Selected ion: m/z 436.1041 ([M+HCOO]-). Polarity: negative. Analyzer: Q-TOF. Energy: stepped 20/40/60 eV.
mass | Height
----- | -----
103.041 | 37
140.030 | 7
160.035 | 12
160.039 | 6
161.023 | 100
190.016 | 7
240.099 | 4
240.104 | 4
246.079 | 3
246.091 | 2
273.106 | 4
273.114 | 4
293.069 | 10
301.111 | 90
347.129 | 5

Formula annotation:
C17H20F3NO4S
Groups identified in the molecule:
amide, sulfone, benzene ring, trifluoromethyl
Please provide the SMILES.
c1cc(C(F)(F)F)ccc1OC(C)(C)C(=O)N1CC(C2CS(=O)(=O)C2)C1
